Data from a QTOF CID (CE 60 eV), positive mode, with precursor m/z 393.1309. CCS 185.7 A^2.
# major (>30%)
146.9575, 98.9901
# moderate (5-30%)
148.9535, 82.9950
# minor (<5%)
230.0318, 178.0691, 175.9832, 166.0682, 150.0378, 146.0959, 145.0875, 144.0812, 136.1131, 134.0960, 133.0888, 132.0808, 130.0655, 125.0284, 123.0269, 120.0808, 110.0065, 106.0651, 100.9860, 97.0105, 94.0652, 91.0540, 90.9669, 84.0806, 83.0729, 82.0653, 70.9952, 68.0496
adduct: [M+H]+
neutral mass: 392.1228
formula: C19H24N2O3S2
fragments: 146.9575 C4H3O2S2+; 136.1131 C9H14N+; 120.0808 C8H10N+; 84.0806 C5H10N+; 82.9950 C4H3S+
diagnostic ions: 84.0806 = tetrahydropyridinium (piperidine type)
name: N-[2-(propan-2-yl)phenyl]-1-(thiophene-2-sulfonyl)piperidine-3-carboxamide
smiles: CC(C)c1ccccc1NC(=O)C1CCCN(S(=O)(=O)c2cccs2)C1
